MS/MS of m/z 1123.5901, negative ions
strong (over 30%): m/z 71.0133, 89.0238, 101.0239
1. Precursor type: [M-H]-
2. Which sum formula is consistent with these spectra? C54H92O24
3. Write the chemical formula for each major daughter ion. 101.0239 C4H5O3-, 89.0238 C3H5O3-, 71.0133 C3H3O2-
4. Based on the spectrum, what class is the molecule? Lipids and lipid-like molecules / Steroids and steroid derivatives
5. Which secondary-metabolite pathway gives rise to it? Terpenoids > Triterpenoids
6. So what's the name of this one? Siamenoside I
7. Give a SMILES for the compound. CC(CCC(OC1OC(COC2OC(CO)C(O)C(O)C2O)C(O)C(O)C1OC1OC(CO)C(O)C(O)C1O)C(C)(C)O)C1CCC2(C)C3CC=C4C(CCC(OC5OC(CO)C(O)C(O)C5O)C4(C)C)C3(C)C(O)CC12C
8. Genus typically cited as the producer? Siraitia
9. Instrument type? Orbitrap ID-X
10. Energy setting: NCE 45%
